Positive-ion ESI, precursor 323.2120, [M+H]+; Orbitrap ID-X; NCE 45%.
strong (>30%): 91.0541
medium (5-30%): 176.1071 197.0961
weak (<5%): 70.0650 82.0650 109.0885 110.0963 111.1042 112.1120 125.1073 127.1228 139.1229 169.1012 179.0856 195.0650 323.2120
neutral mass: 322.2045
formula: C21H26N2O
rdbe: 10
groups: secondary amine, tertiary amine, benzene ring, piperidine
smiles: c1ccc(COc2ccccc2CNC2CN3CCC2CC3)cc1
